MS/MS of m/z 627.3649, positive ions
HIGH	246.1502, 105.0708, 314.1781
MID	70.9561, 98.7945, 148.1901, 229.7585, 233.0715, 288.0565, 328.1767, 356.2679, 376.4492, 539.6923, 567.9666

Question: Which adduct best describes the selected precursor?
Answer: [2M+H]+
Question: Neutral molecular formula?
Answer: C18H23N3O2
Question: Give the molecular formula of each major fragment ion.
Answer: 246.1502 C15H20NO2+, 105.0708 C8H9+
Question: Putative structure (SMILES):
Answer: c1ccccc1CCOCC(=O)N1CCCC(n2ccnc2)C1
Question: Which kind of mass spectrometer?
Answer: Bruker timsTOF Pro 2
Question: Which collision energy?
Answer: 60 eV
Question: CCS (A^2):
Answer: 231.6
